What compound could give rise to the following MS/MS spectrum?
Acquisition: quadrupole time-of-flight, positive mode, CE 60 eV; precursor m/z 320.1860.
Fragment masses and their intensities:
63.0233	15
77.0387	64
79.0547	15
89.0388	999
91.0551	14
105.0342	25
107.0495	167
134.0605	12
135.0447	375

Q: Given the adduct [M+H]+, what is the neutral mass? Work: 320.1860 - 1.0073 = 319.1787 Da.
Of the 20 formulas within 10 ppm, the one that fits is C18H25NO4 (+1.1 ppm, RDBE 7).
Key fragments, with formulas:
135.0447 C8H7O2+, loss of C10H19NO2
107.0495 C7H7O+, loss of C11H19NO3
89.0388 C7H5+, loss of C11H21NO4
77.0387 C6H5+, loss of C12H21NO4; phenyl
Explained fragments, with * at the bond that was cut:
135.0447 *C(=O)c1cccc(CO)c1
107.0495 *c1cccc(CO)c1
89.0388 *Cc1cccc(*)c1
77.0387 *c1cccc(*)c1
Assigned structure O=C(c1cccc(CO)c1)N1CCC(OCC2CCCO2)CC1; molecular formula C18H25NO4.
